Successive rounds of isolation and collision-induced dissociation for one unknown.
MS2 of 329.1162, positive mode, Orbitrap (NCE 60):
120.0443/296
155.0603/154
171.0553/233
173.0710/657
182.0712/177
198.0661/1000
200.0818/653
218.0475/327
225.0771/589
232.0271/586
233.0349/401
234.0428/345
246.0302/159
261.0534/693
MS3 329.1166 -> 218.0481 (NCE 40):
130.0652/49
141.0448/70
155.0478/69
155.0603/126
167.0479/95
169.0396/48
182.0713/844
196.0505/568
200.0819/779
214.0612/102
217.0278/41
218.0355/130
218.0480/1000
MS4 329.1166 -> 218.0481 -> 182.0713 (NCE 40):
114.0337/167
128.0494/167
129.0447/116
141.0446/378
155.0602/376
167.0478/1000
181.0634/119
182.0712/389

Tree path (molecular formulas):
C17H18ClN4O+ -(C6H9NO)-> C11H9ClN3+ -(ClH)-> C11H8N3+
Q: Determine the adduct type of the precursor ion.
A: [M+H]+
Q: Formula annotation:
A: C17H17ClN4O
Q: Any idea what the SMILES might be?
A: CN1C(=O)c2ccccc2N(C2CCCC2)c2nc(Cl)ncc21
